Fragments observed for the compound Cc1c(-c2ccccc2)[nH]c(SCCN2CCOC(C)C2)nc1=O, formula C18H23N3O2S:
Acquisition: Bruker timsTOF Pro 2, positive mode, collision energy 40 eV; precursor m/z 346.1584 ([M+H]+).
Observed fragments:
strong (>30%): 128.1075 [C7H14NO+] 245.0753 [C13H13N2OS+]
medium (5-30%): 117.0705 186.0923
weak (<5%): 84.0815 [C5H10N+] 98.0969 [C6H12N+] 160.0769 202.0327 [C11H8NOS+]
CCS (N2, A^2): 175.6
